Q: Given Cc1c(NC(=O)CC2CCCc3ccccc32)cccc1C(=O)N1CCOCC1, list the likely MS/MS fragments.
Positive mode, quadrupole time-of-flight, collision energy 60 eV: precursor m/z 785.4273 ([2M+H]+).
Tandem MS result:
- TALL (over 30%): 306.150 393.218
- MEDIUM (5 to 30%): 131.086 176.071 221.129 263.139
- SHORT (up to 5%): 114.055
Ion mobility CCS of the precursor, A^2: 279.9
